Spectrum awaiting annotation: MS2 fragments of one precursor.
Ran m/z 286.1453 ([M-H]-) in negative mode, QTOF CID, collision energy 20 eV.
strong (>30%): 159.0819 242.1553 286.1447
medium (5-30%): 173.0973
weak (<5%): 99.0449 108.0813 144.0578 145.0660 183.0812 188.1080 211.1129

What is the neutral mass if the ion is [M-H]-? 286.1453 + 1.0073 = 287.1526 Da.
Candidate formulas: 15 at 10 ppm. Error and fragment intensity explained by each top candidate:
C9H23ClFN5O2 +0.5 ppm, 81%
C8H23FN5O3P +1.1 ppm, 97%
C17H21NO3 +1.5 ppm, 100%
C7H19F2N7O3 +2.9 ppm, 97%
C11H22N5O2P +5.1 ppm, 100%
Tie-break: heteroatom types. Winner C17H21NO3 (+1.5 ppm, RDBE 8); runner-up C11H22N5O2P needs more element kinds.
Working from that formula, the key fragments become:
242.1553 C16H20NO-, loss of carbon dioxide (CO2)
173.0973 C12H13O-, loss of C5H7NO2
159.0819 C11H11O-, loss of C6H9NO2
Q: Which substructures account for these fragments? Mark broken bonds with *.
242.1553 *C(C1CC1)N(C)Cc1oc2c(C)cccc2c1C
159.0819 *Cc1oc2c(C)cccc2c1C
The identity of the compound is C(C(=O)O)(C1CC1)N(C)Cc1oc2c(C)cccc2c1C, formula C17H21NO3.
